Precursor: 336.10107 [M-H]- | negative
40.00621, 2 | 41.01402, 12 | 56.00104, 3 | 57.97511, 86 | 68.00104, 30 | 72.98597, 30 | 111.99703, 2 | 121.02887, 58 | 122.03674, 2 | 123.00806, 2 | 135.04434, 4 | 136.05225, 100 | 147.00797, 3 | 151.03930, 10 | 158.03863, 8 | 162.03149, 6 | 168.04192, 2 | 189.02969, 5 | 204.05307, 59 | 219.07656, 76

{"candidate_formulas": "C16H12FN7O (-1.2 ppm), C21H14F3N (+1.5 ppm), C13H18F3N3O2S (+3.5 ppm), C15H19N3O4S (-3.8 ppm); 33 CHNOPSFCl formulas within 5 ppm", "formula": "C15H19N3O4S", "precursor_ion": "C15H18N3O4S-", "fragments": "158.03863 C5H8N3OS-, 135.04434 C8H7O2-, 121.02887 C7H5O2-", "smiles": "CCOCc1nnc(NC(=O)Cc2ccc(OC)c(OC)c2)s1", "instrument": "Orbitrap ID-X", "collision_energy": "NCE 60%"}
